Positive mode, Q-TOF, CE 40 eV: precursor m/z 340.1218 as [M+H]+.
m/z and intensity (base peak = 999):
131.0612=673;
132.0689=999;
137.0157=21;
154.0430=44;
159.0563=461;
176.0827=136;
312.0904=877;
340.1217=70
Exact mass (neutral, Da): 339.1138. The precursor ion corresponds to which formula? C19H19ClN3O+. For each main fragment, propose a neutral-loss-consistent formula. 312.0904 C17H15ClN3O+; 176.0827 C9H10N3O+; 154.0430 C8H9ClN+; 132.0689 C8H8N2+; 131.0612 C8H7N2+. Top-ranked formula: C19H18ClN3O. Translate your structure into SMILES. O=C(Cc1c[nH]c2ncccc12)NC1(c2ccc(Cl)cc2)CCC1.
